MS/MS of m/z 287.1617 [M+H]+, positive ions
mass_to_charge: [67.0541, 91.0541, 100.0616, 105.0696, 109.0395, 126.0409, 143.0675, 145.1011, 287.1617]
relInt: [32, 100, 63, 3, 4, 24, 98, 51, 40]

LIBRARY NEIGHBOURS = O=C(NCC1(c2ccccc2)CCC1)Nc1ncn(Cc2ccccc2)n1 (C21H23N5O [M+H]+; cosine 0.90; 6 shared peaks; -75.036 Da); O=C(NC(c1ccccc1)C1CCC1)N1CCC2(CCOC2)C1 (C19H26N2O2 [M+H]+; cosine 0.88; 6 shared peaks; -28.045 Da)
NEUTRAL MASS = 286.1542
FORMULA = C14H18N6O
FRAGMENTS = 145.1011 C11H13+, 143.0675 C3H7N6O+, 100.0616 C2H6N5+, 91.0541 C7H7+, 67.0541 C5H7+
DIAGNOSTIC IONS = 91.0541 = benzyl/tropylium
SMILES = Cn1nnc(NC(=O)NCC2CC(c3ccccc3)C2)n1
INSTRUMENT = Orbitrap ID-X
COLLISION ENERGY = 20% (normalized)
